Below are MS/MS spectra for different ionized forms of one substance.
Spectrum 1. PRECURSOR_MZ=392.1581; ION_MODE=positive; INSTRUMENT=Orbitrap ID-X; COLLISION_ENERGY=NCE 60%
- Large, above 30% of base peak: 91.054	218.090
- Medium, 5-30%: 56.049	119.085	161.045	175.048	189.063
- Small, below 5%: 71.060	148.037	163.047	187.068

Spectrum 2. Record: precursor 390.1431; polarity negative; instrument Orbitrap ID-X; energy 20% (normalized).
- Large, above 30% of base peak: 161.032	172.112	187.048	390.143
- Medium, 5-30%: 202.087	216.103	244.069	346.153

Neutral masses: 391.1508 from 392.1581 as [M+H]+; 391.1504 from 390.1431 as [M-H]-.
Question: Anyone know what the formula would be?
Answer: C20H20F3N3O2
Question: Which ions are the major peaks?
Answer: from the [M+H]+ precursor, 218.090 C9H11F3N3+; 189.063 C8H8F3N2+; 175.048 C7H6F3N2+; 119.085 C9H11+; 91.054 C7H7+
Question: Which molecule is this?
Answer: 4-(2-Phenylbutanoyl)-1-[2-(trifluoromethyl)pyridin-4-yl]piperazin-2-one
Question: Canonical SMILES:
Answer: N1(c2ccnc(C(F)(F)F)c2)CCN(C(=O)C(CC)c2ccccc2)CC1=O
